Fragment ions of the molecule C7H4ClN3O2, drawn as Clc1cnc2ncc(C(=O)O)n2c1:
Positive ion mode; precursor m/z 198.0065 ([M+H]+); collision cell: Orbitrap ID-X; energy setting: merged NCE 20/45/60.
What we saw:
Masse 198.006, Int. 100
Masse 154.017, Int. 48
Masse 131.001, Int. 33
Masse 85.979, Int. 10
Masse 119.048, Int. 5
Masse 127.006, Int. 4
